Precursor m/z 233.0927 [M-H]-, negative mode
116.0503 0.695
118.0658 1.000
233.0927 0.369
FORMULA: C12H14N2O3
FRAGMENTS: 118.0658 C8H8N-, 116.0503 C8H6N-
SMILES: CCN1C(=O)CC(C(=O)O)C1c1cccnc1
INSTRUMENT: Orbitrap ID-X, MSn scans merged into one pseudo-MS2
COLLISION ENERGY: NCE 20/30/40/60 merged
